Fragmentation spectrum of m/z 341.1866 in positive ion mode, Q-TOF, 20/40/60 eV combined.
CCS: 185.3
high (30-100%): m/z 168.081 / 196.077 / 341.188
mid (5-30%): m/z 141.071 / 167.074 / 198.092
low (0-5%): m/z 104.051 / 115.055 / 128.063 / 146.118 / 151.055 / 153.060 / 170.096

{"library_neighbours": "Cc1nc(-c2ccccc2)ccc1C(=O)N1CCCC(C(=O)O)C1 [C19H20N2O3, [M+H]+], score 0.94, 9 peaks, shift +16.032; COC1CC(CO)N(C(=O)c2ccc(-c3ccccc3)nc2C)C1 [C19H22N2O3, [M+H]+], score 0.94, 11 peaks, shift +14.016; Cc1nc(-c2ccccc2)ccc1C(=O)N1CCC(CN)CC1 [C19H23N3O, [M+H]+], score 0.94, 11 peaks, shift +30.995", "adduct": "[M+H]+", "formula": "C20H24N2O3", "precursor_ion": "C20H25N2O3+", "fragments": "196.077 C13H10NO+; 168.081 C12H10N+; 167.074 C12H9N+", "smiles": "COCC1CC(OC)CN1C(=O)c1ccc(-c2ccccc2)nc1C"}
